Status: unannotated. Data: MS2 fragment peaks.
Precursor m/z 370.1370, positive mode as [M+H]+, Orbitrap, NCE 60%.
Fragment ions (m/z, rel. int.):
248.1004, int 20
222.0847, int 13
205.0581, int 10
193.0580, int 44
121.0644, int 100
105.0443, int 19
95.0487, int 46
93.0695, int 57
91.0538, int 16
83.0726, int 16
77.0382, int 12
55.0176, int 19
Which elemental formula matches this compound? C17H18F3N3O3
Output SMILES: CC(Oc1ccccc1)C(=O)N1CCCC(c2nnc(C(F)(F)F)o2)C1
